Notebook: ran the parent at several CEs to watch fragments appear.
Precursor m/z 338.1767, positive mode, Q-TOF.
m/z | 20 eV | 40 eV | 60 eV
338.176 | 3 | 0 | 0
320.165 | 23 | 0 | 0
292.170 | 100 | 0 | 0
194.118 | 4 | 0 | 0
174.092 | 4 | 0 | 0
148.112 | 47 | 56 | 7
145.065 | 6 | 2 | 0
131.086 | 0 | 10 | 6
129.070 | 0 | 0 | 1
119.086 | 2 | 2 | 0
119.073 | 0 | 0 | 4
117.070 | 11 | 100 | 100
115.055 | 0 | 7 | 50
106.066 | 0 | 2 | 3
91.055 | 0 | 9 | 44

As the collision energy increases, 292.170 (C20H22NO+) gives way to 117.070 (C9H9+) as the dominant ion.
adduct	[M+H]+
formula	C21H23NO3
smiles	CCC(CNC(=O)C1Cc2ccccc2C1)(C(=O)O)c1ccccc1
